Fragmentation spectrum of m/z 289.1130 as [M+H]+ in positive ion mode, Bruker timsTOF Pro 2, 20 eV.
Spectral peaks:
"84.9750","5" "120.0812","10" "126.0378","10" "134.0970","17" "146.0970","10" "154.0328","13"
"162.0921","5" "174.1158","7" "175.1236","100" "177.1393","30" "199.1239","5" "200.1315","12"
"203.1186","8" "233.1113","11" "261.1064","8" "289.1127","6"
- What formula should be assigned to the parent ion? C14H17N4OS+
- Assignment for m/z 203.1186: C12H15N2O+
- Neutral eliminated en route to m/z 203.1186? C2H2N2S
- Which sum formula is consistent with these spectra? C14H16N4OS
- Structure, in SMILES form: Cc1ccccc1N1CCN(C(=O)c2cnns2)CC1
